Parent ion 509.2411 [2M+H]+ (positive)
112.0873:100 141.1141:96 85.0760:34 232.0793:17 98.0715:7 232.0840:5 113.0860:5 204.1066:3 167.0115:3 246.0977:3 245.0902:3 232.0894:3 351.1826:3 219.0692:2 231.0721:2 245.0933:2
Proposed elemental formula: C14H14N4O. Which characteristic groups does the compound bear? benzene ring; pyrazole. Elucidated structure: Cc1cc(-c2nc(CCc3ccccc3)no2)n[nH]1. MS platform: Bruker timsTOF Pro 2. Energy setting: 60 eV. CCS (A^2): 215.6.
